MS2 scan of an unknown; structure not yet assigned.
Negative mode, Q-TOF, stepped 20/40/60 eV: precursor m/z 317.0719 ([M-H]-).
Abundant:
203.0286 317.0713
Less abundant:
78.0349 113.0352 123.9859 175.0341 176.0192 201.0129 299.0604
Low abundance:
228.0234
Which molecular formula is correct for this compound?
C14H14N4O3S
Resolved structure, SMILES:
O=C(Nc1ccsc1C(=O)NC(C)C(N)=O)c1ccncc1
